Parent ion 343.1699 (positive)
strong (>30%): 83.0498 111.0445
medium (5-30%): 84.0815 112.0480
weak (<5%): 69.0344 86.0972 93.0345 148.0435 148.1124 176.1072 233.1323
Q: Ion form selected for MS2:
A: [M+H]+
Q: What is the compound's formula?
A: C16H26N2O4S
Q: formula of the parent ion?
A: C16H27N2O4S+
Q: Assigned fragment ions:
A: 111.0445 C6H7O2+; 84.0815 C5H10N+; 83.0498 C5H7O+
Q: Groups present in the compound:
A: alcohol; tertiary amine; sulfonamide; piperidine; furan
Q: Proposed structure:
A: O=S(=O)(NC1CCCC1)C1CCCN(Cc2ccc(CO)o2)C1
Q: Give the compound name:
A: N-cyclopentyl-1-{[5-(hydroxymethyl)furan-2-yl]methyl}piperidine-3-sulfonamide
Q: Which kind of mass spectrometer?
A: Bruker timsTOF Pro 2
Q: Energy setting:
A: 40 eV
